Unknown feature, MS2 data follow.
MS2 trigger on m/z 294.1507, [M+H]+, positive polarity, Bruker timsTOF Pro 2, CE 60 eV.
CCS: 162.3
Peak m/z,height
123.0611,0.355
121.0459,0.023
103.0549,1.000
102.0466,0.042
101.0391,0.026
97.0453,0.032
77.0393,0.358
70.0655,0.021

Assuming [M+H]+, what neutral mass results? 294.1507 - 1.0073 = 293.1434 Da.
Elemental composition C16H20FNO3 (+2.4 ppm, RDBE 7), picked from 19 formulas within 10 ppm.
Identify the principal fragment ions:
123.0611 C8H8F+, loss of C8H13NO3
102.0466 C8H6+, loss of C8H15FNO3
97.0453 C6H6F+, loss of C10H15NO3
Substructures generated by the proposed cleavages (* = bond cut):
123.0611 *C(C)c1ccccc1F
102.0466 *c1ccccc1C(*)C
97.0453 *c1ccccc1F
The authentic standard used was 3-[N-cyclopropyl-2-(2-fluorophenyl)propanamido]-2-methylpropanoic acid, C16H20FNO3, SMILES CC(CN(C(=O)C(C)c1ccccc1F)C1CC1)C(=O)O.
